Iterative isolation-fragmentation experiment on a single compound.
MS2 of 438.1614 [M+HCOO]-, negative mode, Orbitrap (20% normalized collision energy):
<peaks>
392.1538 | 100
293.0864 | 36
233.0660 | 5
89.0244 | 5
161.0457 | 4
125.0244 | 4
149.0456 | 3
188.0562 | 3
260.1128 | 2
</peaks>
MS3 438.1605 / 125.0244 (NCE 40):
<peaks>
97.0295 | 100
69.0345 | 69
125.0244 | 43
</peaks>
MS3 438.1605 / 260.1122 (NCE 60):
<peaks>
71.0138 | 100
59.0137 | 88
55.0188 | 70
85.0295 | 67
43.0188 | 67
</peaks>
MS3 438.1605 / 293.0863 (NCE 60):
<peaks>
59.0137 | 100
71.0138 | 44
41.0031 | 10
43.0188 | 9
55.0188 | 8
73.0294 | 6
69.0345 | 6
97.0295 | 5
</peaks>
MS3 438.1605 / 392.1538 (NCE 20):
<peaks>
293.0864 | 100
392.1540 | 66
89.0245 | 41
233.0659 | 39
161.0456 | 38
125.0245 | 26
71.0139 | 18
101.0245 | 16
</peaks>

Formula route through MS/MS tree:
C17H28NO12-, minus C11H23NO9 gives C6H5O3-
C17H28NO12-, minus C6H10O6 gives C11H18NO6-
C17H28NO12-, minus C6H11NO3 gives C11H17O9-
C17H28NO12-, minus CH2O2 gives C16H26NO10-
Q: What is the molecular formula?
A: C16H27NO10
Q: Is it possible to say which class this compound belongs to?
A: Organic oxygen compounds > Organooxygen compounds > Carbohydrates and carbohydrate conjugates
Q: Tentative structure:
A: CC(C)C(C#N)OC1OC(COC2OCC(O)(CO)C2O)C(O)C(O)C1O
